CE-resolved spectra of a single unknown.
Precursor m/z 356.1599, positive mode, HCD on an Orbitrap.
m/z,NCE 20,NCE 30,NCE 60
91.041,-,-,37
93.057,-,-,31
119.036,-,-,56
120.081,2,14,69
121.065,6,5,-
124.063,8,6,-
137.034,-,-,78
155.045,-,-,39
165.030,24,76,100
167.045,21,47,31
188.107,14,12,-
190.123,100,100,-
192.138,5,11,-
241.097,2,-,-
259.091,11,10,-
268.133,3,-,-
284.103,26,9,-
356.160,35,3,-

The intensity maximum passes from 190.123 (C12H16NO+) at low energy to 165.030 (C7H5N2O3+) at high energy.
{"adduct": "[M+H]+", "fragments": "284.103 C15H14N3O3+; 192.138 C12H18NO+; 190.123 C12H16NO+; 188.107 C12H14NO+; 167.045 C7H7N2O3+; 165.030 C7H5N2O3+; 137.034 C6H5N2O2+; 120.081 C8H10N+", "formula": "C19H21N3O4", "smiles": "Cc1ncc([N+](=O)[O-])cc1C(=O)N1CC(c2ccccc2)OCC1(C)C"}
